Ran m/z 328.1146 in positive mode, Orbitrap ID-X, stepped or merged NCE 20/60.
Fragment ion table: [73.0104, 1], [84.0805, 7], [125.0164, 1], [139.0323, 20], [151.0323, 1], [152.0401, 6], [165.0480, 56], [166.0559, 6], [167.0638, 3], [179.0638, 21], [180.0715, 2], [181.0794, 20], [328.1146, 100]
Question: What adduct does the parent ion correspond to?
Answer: [M+H]+
Question: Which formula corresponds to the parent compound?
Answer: C14H21N3O2S2
Question: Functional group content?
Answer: sulfonamide; piperidine; imidazole; thiazole
Question: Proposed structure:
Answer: Cc1cn2c(S(=O)(=O)N3CCCCC3)c(C(C)C)nc2s1
Question: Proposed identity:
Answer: 1-{[2-METHYL-6-(PROPAN-2-YL)IMIDAZO[2,1-B][1,3]THIAZOL-5-YL]SULFONYL}PIPERIDINE
